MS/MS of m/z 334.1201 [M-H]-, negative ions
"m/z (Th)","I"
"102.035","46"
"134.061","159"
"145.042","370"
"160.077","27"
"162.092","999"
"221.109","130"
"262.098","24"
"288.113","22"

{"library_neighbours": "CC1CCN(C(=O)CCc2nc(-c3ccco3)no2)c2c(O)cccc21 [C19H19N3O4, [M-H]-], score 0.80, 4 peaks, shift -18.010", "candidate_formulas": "C19H17N3O3 (+1.1 ppm), C11H18F5N3O3 (+1.6 ppm), C13H25ClF3NOS (-7.1 ppm), C7H14F5N9O (+9.6 ppm), C14H15F2N7O (-9.7 ppm); 60 CHNOPSFCl formulas within 10 ppm", "formula": "C19H17N3O3", "rdbe": "13", "smiles": "CC1CCN(C(=O)c2n[nH]c(=O)c3ccccc23)c2c(O)cccc21", "instrument": "Bruker timsTOF Pro 2", "collision_energy": "40 eV", "ccs": "176.8"}
